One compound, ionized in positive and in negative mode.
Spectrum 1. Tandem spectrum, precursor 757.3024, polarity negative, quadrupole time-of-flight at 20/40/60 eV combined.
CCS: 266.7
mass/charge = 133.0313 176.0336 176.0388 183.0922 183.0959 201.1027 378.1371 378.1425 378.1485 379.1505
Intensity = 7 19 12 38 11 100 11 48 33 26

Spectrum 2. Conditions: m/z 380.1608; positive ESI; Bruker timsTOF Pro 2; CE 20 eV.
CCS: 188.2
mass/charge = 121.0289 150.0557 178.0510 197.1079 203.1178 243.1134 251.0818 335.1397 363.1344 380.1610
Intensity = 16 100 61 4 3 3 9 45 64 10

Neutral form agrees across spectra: 379.1548 from 757.3024 as [2M-H]-; 379.1535 from 380.1608 as [M+H]+.
Formula: C21H21N3O4
Fragments: from the [M+H]+ precursor, 363.1344 C21H19N2O4+; 335.1397 C20H19N2O3+; 178.0510 C9H8NO3+; 150.0557 C8H8NO2+; 121.0289 C7H5O2+
Smiles: NC(=O)c1ccccc1OCC(=O)N1c2ccccc2NC(=O)C12CCCC2
